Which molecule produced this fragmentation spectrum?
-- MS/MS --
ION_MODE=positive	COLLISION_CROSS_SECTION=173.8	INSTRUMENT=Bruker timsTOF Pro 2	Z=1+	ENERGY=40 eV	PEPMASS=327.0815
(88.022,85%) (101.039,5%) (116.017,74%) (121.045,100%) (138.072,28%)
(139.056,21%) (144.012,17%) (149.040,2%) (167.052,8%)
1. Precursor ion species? [M+H]+
2. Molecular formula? C14H15FN2O4S
3. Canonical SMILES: CC(NC(=O)CN1CSCC1=O)(C(=O)O)c1ccc(F)cc1
